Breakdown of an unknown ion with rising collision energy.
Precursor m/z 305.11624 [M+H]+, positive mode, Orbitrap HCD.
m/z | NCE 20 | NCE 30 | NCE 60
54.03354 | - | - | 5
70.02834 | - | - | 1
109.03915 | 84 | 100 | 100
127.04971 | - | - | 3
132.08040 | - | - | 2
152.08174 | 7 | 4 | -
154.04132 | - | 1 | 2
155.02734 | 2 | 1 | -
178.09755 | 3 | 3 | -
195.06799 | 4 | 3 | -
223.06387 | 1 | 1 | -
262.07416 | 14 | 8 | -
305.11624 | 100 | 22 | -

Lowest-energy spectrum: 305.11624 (C15H18ClN4O+) on top. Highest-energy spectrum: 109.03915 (C5H5N2O+) on top.
Fragments: 262.07416 C13H13ClN3O+, 109.03915 C5H5N2O+
Formula: C15H17ClN4O
Smiles: Cn1nccc1C(=O)N1CCN(c2ccc(Cl)cc2)CC1
